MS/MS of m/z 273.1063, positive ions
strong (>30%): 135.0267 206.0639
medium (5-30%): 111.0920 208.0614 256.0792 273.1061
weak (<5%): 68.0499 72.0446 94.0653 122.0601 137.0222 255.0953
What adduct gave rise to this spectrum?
[M+H]+
Formula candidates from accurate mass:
C15H16N2OS (+2.5 ppm), C9H18F2N2O3S (-5.9 ppm), C17H14F2O (-8.3 ppm); 30 CHNOPSFCl formulas within 10 ppm
Write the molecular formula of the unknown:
C15H16N2OS
Key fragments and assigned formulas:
256.0792 C15H14NOS+; 255.0953 C15H15N2S+; 206.0639 C11H12NOS+; 135.0267 C8H7S+; 111.0920 C6H11N2+
Structure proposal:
O=C(NCCn1cccc1)C1CSc2ccccc21
Instrument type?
Bruker timsTOF Pro 2
Energy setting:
20 eV
CCS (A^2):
157.2
